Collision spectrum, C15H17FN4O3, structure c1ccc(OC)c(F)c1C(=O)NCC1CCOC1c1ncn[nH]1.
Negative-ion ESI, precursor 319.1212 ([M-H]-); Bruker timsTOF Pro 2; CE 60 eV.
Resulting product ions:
intense [over 30%]: 75.0249, 91.0187, 105.0346, 108.0569
moderate [5 to 30%]: 95.0296, 96.0204, 108.0528, 110.0173
Collision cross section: 173.1
